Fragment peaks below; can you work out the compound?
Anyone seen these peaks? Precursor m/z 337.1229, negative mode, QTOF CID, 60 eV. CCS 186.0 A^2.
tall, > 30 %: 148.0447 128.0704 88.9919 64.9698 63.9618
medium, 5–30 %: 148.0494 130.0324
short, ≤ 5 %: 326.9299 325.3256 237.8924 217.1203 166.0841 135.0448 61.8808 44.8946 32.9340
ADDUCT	[M-H]-
NEUTRAL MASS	338.1300
PRECURSOR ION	C16H21N2O4S-
FRAGMENTS	128.0704 C6H10NO2-, 64.9698 HO2S-, 63.9618 O2S-
FORMULA	C16H22N2O4S
RDBE	7
GROUPS	carboxylic acid; sulfonamide; benzene ring; piperidine
SMILES	CC1CN(S(=O)(=O)N2CCCC(C(=O)O)C2)Cc2ccccc21
